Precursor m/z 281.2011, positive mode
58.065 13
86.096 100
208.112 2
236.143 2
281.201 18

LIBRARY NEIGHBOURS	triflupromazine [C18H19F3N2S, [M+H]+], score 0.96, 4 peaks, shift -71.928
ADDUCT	[M+H]+
FORMULA	C19H24N2
FRAGMENTS	86.096 C5H12N+, 58.065 C3H8N+
CLASS	Benzazepines / Dibenzazepines
NAME	imipramine
SMILES	CN(C)CCCN1c2ccccc2CCc2ccccc21
INSTRUMENT	Orbitrap ID-X
COLLISION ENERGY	NCE 20
